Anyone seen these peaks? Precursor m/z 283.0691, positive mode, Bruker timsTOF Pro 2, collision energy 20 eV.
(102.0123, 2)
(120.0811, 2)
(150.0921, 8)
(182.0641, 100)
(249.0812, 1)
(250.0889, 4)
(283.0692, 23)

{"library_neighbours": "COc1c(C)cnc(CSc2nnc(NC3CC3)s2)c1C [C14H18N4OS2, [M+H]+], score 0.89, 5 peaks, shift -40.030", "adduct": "[M+H]+", "candidate_formulas": "C14H13F2O2P (-1.1 ppm), C12H20Cl2OS (+2.2 ppm), C8H7FN8O3 (-2.4 ppm), C11H14N4OS2 (+3.3 ppm), C6H6F4N8O (+6.2 ppm); 46 CHNOPSFCl formulas within 10 ppm", "formula": "C11H14N4OS2", "smiles": "COc1c(C)cnc(CSc2nnc(N)s2)c1C"}
